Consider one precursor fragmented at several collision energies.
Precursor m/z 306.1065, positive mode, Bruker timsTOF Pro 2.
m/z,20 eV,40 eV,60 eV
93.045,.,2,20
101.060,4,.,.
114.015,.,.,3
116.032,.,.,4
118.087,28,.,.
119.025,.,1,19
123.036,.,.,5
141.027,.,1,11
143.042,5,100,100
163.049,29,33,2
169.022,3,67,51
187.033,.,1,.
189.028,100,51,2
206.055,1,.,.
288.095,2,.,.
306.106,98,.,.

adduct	[M+H]+
fragments	189.028 C7H4F3N2O+, 163.049 C6H6F3N2+, 118.087 C5H12NO2+, 93.045 C5H5N2+
formula	C12H14F3N3O3
smiles	O=C(Nc1ccc(C(F)(F)F)nc1)NC1(CO)CCOC1
